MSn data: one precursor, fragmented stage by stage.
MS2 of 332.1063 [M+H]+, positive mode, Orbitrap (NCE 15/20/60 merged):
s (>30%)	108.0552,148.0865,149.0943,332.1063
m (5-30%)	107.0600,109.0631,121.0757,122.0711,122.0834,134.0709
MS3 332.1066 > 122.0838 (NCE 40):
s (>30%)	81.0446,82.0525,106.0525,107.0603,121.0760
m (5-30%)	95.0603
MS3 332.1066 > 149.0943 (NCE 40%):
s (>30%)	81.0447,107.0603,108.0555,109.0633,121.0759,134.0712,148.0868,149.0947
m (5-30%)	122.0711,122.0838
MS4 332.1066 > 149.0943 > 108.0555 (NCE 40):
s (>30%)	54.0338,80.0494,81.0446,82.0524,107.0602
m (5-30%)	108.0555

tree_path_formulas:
C16H18N3O3S+ -(C9H8NO3S)-> C7H10N2+
C16H18N3O3S+ -(C8H7O3S)-> C8H11N3+ -(C3H5)-> C5H6N3+
Q: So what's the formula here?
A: C16H17N3O3S
Q: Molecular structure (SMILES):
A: O=S(=O)(Nc1cnc(CC2CC2)nc1)c1ccc2c(c1)COC2
Q: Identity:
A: N-[2-(cyclopropylmethyl)pyrimidin-5-yl]-1,3-dihydro-2-benzofuran-5-sulfonamide
